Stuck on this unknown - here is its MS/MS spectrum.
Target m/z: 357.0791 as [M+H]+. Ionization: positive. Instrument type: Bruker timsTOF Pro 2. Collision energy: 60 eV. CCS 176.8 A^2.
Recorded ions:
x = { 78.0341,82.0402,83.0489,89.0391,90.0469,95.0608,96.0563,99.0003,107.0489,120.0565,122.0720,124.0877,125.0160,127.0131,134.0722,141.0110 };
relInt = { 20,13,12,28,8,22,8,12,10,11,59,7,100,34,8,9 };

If [M+H]+ is correct, the neutral compound is 357.0791 - 1.0073 = 356.0718 Da.
10 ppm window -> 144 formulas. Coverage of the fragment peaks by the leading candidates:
C17H10F2N4O3 -0.8 ppm, 100%
C14H14ClF5N2O +1.0 ppm, 100%
C9H14F2N6O5S +1.1 ppm, 100%
C12H16N6O3S2 -2.0 ppm, 100%
C14H17ClN4O3S +2.3 ppm, 100%
C14H17ClN4O3S and C17H10F2N4O3 explain the fragments about equally well. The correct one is C14H17ClN4O3S (+2.3 ppm, RDBE 8).
Diagnostic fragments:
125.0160 C7H6Cl+, loss of C7H12N4O3S; chlorobenzyl
122.0720 C6H8N3+, loss of C8H10ClNO3S
120.0565 C6H6N3+, loss of C8H12ClNO3S
96.0563 C4H6N3+, loss of C10H12ClNO3S
90.0469 C7H6+, loss of C7H12ClN4O3S
89.0391 C7H5+, loss of C7H13ClN4O3S
83.0489 C5H7O+, loss of C9H11ClN4O2S
82.0402 C3H4N3+, loss of C11H14ClNO3S
78.0341 C5H4N+, loss of C9H14ClN3O3S
Portions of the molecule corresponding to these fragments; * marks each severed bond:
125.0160 *c1ccc(C)cc1Cl
90.0469 *c1ccc(C)cc1*
89.0391 *c1ccc(C)cc1*
83.0489 *CC1CCOC1*
The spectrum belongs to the C14H17ClN4O3S compound c1(C)ccc(S(=O)(=O)NCC2CCOC2c2ncn[nH]2)c(Cl)c1.
